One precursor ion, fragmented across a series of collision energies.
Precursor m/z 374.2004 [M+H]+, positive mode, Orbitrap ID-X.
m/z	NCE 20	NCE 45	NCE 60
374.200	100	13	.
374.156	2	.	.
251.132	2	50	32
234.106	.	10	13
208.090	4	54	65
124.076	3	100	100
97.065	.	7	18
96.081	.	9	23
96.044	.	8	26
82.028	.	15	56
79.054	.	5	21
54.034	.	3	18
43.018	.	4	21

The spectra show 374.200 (C19H28N5OS+) as the strongest signal at low energy, with 124.076 (C7H10NO+) taking its place at high energy.
Q: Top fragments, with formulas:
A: 251.132 C12H19N4S+, 234.106 C12H16N3S+, 208.090 C10H14N3S+, 124.076 C7H10NO+, 96.081 C6H10N+, 96.044 C5H6NO+, 82.028 C4H4NO+, 54.034 C3H4N+
Q: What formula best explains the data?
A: C19H27N5OS
Q: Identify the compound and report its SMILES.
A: CSc1nc(C2CC2)cc(N2CCN(Cc3ncoc3C(C)C)CC2)n1
